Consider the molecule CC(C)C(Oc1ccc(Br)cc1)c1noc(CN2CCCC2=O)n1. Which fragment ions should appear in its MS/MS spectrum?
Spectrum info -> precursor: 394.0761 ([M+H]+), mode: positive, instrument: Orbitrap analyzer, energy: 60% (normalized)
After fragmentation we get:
m/z=98.060; ab=1.00; label=C5H8NO+ / m/z=133.064; ab=0.51 / m/z=70.065; ab=0.42; label=C4H8N+ / m/z=69.033; ab=0.12; label=C4H5O+ / m/z=105.069; ab=0.11 / m/z=55.054; ab=0.06; label=C4H7+ / m/z=148.088; ab=0.04 / m/z=142.949; ab=0.04; label=C5H4Br+ / m/z=94.041; ab=0.03 / m/z=147.055; ab=0.03; label=C8H7N2O+ / m/z=170.944; ab=0.03; label=C6H4BrO+ / m/z=68.049; ab=0.02; label=C4H6N+ / m/z=172.959; ab=0.02; label=C6H6BrO+
